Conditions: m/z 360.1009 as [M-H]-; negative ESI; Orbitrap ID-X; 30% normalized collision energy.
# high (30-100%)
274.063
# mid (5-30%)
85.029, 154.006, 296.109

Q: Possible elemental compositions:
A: C19H20ClNO4 (+0.3 ppm), C18H20NO5P (+0.7 ppm), C11H20N7O3PS (-1.2 ppm), C13H21ClN5O3P (+3.1 ppm); 46 CHNOPSFCl formulas within 5 ppm
Q: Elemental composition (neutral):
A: C19H20ClNO4
Q: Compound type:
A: Phenoxyacetic acid derivatives
Q: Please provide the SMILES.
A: c1cc(C(=O)NCCc2ccc(OC(C)(C)C(=O)O)cc2)ccc1Cl
Q: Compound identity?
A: bezafibrate
